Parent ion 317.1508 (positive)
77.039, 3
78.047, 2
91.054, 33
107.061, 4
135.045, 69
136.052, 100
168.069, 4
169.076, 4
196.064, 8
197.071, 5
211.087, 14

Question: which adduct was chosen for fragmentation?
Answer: [M+H]+
Question: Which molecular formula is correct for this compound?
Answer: C17H20N2O4
Question: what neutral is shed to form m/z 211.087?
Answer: C4H10O3
Question: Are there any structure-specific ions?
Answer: 91.054 = benzyl/tropylium, 77.039 = phenyl
Question: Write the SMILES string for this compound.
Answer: CCOC(=O)c1ccc(NCc2cccc(OC)c2OC)cn1
Question: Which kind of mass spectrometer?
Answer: Bruker timsTOF Pro 2
Question: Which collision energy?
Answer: 60 eV
Question: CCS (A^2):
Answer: 178.8
